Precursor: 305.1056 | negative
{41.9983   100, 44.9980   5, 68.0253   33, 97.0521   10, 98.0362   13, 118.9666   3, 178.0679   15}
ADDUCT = [M+HCOO]-
CANDIDATE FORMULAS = C13H13FN4O (+0.2 ppm), C5H15ClF2N8 (-0.9 ppm), C13H21FS2 (+2.0 ppm), C12H20O4S (-3.2 ppm), C10H14F2N4O2 (-4.2 ppm); 8 CHNOPSFCl formulas within 5 ppm
FORMULA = C13H13FN4O
GROUPS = amide; benzene ring; aryl fluoride
SMILES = n1cnc(CNC(=O)C2CC2c2ccc(F)cc2)[nH]1
INSTRUMENT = Orbitrap ID-X
COLLISION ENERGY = NCE 60
